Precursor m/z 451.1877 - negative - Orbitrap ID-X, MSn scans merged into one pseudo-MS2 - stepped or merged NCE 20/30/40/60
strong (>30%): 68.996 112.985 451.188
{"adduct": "[M+Cl]-", "neutral_mass": "416.2199", "candidate_formulas": "C15H31F3N6O2S (+0.4 ppm), C18H37ClO8 (+1.4 ppm), C20H34ClFN4S (+1.5 ppm), C16H33FN2O9 (+3.1 ppm), C24H32O6 (-3.8 ppm); 50 CHNOPSFCl formulas within 5 ppm", "formula": "C24H32O6", "precursor_ion": "C24H32ClO6-"}
